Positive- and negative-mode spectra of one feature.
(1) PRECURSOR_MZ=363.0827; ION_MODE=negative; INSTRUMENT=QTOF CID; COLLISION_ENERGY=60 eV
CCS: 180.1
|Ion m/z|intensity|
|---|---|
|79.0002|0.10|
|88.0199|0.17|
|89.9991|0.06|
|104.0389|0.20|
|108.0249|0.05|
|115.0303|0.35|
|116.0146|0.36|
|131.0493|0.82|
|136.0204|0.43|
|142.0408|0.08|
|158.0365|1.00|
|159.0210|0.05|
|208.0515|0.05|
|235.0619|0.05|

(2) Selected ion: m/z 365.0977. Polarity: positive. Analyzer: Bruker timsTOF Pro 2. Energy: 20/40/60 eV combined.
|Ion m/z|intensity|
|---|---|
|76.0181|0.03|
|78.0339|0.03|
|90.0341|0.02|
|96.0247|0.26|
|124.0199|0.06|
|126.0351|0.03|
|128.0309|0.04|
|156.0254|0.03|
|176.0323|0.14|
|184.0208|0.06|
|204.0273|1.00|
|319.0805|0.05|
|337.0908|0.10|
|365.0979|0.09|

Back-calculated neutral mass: 364.0900 from 363.0827 as [M-H]-; 364.0904 from 365.0977 as [M+H]+.
{"formula": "C15H11F3N6O2", "fragments": "from the [M-H]- precursor, 136.0204 C7H3FNO-, 116.0146 C7H2NO-, 89.9991 C5NO-, 79.0002 C2HF2O-", "smiles": "O=C(Nc1cccc(-n2cnnn2)c1)c1cccnc1OCC(F)(F)F"}
